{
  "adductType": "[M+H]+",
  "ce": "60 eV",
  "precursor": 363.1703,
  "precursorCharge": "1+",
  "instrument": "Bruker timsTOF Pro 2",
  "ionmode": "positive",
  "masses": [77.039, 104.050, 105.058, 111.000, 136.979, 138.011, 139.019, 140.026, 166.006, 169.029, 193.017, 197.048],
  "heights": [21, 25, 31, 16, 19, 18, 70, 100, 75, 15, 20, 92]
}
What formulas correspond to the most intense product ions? 197.048 C9H10ClN2O+, 166.006 C8H5ClNO+, 140.026 C7H7ClN+, 105.058 C7H7N+, 104.050 C7H6N+. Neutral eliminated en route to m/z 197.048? C8H14N4. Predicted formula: C17H23ClN6O. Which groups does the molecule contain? amide; aniline nitrogen; benzene ring; aryl chloride. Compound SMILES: CN(C(=O)c1ccc(NCc2nnnn2C)cc1Cl)C1CCCCC1.
